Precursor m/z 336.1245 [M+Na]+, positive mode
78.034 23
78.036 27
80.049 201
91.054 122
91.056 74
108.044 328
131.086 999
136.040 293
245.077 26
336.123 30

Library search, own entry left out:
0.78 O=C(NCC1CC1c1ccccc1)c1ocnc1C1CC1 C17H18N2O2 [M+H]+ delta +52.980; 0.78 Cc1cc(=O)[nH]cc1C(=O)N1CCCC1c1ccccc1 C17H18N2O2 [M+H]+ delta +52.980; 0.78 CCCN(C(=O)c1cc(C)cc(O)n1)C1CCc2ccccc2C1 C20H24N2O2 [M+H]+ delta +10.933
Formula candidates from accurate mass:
C15H23NO4S (+1.6 ppm), C12H24FNO5S (-2.1 ppm), C11H22F2N3O3P (-4.5 ppm); 33 CHNOPSFCl formulas within 10 ppm
Chemical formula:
C15H23NO4S
Annotate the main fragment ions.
131.086 C10H11+, 91.054 C7H7+
Canonical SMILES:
COCC(CS(=O)(=O)NC1CCCc2ccccc21)OC
Instrument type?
Bruker timsTOF Pro 2
Collision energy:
40 eV
CCS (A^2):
177.2
